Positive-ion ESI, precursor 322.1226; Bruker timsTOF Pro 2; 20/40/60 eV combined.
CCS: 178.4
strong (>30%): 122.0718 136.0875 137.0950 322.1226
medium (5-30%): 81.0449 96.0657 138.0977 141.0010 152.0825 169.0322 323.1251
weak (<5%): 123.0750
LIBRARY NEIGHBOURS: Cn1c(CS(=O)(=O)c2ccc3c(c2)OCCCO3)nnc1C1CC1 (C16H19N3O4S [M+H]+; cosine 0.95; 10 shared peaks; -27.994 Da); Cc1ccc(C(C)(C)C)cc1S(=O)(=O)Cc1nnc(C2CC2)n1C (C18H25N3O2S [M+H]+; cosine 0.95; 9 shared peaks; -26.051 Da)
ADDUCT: [M+H]+
CANDIDATE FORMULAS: C15H19N3O3S (+1.9 ppm), C13H16FN7S (-5.8 ppm), C9H19ClF3N5O2 (-8.1 ppm), C12H21Cl2N5O (+9.4 ppm); 51 CHNOPSFCl formulas within 10 ppm
FORMULA: C15H19N3O3S
PRECURSOR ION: C15H20N3O3S+
FRAGMENTS: 169.0322 C8H9O2S+, 141.0010 C6H5O2S+, 136.0875 C7H10N3+, 122.0718 C6H8N3+, 81.0449 C4H5N2+
SMILES: CCOc1ccc(S(=O)(=O)Cc2nnc(C3CC3)n2C)cc1
